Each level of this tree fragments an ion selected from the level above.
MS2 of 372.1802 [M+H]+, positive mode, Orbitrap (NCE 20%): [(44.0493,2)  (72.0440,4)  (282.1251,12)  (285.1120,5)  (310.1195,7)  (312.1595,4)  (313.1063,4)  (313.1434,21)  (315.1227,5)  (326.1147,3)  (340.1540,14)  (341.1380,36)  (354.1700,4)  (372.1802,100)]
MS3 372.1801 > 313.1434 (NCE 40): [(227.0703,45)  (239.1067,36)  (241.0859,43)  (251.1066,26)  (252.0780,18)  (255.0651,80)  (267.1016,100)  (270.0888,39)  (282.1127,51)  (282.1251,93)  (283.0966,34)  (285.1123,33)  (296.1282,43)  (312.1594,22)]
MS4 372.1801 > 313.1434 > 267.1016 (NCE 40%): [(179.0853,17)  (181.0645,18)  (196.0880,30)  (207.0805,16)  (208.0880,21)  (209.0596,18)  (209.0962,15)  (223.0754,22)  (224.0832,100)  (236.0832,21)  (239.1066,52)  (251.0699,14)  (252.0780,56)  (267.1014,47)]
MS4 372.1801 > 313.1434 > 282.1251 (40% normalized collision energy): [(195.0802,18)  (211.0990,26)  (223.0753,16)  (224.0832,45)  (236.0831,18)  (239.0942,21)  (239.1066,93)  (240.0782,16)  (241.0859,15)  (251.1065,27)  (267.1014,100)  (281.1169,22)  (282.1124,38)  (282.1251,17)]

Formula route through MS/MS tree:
C21H26NO5+ -(C2H5NO)-> C19H21O4+ -(C2H6O)-> C17H15O3+
C21H26NO5+ -(C2H5NO)-> C19H21O4+ -(CH3O)-> C18H18O3+
FORMULA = C21H25NO5
CLASS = Tropones
NP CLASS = Alkaloids; Tyrosine alkaloids
NAME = Demecolcine
SMILES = CNC1CCc2cc(OC)c(OC)c(OC)c2-c2ccc(OC)c(=O)cc21
